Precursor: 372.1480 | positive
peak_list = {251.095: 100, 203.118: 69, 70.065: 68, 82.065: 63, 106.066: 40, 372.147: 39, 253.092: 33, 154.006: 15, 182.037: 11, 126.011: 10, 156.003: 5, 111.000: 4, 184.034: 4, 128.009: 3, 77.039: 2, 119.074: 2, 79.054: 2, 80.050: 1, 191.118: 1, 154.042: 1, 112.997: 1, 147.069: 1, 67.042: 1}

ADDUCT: [M+H]+
NEUTRAL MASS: 371.1401
FORMULA: C20H22ClN3O2
SMILES: c1cc(Cl)cc(NC(=O)CCN2CCCC2C(=O)Nc2ccccc2)c1
INSTRUMENT: Bruker timsTOF Pro 2
COLLISION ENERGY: stepped 20/40/60 eV
CCS: 190.8
